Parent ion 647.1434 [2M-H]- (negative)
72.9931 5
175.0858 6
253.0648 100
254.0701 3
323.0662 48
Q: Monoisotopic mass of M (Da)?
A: 324.0755
Q: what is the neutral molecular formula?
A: C12H15F3N2O3S
Q: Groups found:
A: amide; alcohol; pyrrolidine; thiazole; trifluoromethyl
Q: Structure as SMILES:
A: Cc1sc(=O)n(CC(=O)N2CCC(O)(C(F)(F)F)C2)c1C
Q: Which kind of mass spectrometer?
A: Bruker timsTOF Pro 2
Q: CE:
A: 20 eV
Q: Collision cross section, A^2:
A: 233.2
